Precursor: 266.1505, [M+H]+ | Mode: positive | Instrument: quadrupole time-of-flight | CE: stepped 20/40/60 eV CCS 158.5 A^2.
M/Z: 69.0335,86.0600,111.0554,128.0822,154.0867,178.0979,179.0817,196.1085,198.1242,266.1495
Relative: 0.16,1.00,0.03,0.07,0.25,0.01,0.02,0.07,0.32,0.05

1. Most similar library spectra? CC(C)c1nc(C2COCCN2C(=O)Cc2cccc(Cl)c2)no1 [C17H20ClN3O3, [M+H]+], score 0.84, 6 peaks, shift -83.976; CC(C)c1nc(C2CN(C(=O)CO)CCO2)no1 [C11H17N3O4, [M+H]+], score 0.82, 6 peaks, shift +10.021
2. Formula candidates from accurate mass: C10H20FN3O4 (-2.1 ppm), C13H19N3O3 (+2.2 ppm), C11H21F2N3S (+3.0 ppm), C11H24NO4P (-4.0 ppm), C13H22ClF2N (+8.8 ppm); 10 CHNOPSFCl formulas within 10 ppm
3. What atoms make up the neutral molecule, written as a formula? C13H19N3O3
4. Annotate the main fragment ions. 198.1242 C9H16N3O2+, 154.0867 C8H12NO2+, 86.0600 C4H8NO+
5. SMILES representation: CC(C)c1nc(C2COCCN2C(=O)C2CC2)no1
